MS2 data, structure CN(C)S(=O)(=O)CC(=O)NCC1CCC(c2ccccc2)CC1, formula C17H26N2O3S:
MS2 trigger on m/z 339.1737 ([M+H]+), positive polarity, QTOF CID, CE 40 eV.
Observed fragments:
m/z	Abundance
81.0700	6
91.0545	100
95.0858	19
105.0701	22
108.0115	8
117.0700	12
129.0703	11
131.0860	8
143.0855	5
150.0223	9
171.1170	5
202.1592	7
